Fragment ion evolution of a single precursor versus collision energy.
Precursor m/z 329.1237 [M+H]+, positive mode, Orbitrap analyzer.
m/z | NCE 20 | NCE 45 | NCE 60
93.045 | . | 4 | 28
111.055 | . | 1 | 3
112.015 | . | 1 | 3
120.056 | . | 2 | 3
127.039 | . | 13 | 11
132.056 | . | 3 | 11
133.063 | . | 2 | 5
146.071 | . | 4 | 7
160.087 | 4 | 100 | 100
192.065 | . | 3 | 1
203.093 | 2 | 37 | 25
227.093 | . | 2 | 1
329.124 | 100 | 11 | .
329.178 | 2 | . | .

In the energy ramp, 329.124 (C16H17N4O4+) starts as the base peak and 160.087 (C9H10N3+) ends as it.
{"formula": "C16H16N4O4", "smiles": "COc1coc(C(=O)NCCCc2nnc3ccccn23)cc1=O"}
